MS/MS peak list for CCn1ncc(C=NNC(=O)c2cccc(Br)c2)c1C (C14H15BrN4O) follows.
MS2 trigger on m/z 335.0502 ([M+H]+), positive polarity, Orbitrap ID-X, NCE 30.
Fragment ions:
<peaks>
<Peak Mz="108.0554" abundance="12" label="C5H6N3+"/>
<Peak Mz="111.0914" abundance="26" label="C6H11N2+"/>
<Peak Mz="119.0602" abundance="8" label="C7H7N2+"/>
<Peak Mz="136.0867" abundance="100" label="C7H10N3+"/>
<Peak Mz="182.9440" abundance="90" label="C7H4BrO+"/>
<Peak Mz="199.9706" abundance="13" label="C7H7BrNO+"/>
<Peak Mz="224.9662" abundance="3" label="C8H6BrN2O+"/>
<Peak Mz="335.0508" abundance="30" label="C14H16BrN4O+"/>
</peaks>
